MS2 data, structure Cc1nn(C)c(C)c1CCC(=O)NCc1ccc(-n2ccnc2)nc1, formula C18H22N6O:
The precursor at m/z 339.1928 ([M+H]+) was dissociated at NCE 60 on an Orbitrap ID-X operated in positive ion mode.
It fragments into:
(56.0496,5) (104.0495,4) (123.0918,100) (131.0605,33) (158.0715,30) (159.0793,11) (173.0825,20) (175.0982,3)
